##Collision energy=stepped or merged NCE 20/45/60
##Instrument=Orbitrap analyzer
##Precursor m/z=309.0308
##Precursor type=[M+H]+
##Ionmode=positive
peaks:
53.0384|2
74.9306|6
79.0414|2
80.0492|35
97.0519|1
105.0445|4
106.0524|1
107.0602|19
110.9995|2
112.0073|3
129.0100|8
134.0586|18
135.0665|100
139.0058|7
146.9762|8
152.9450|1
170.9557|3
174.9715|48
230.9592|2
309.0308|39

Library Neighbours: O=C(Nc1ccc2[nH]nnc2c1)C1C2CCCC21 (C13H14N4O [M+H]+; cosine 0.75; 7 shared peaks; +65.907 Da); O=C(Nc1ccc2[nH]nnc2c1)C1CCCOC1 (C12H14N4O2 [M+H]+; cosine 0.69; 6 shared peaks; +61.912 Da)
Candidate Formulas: C10H13ClN2O5S (+0.5 ppm), C13H10Cl2N4O (+1.2 ppm), C11H9ClN6OS (-3.8 ppm), C11H5F5N2O3 (+4.8 ppm); 45 CHNOPSFCl formulas within 5 ppm
Formula: C13H10Cl2N4O
Smiles: Oc1c(Cl)cc(Cl)cc1CNc1ccc2n[nH]nc2c1
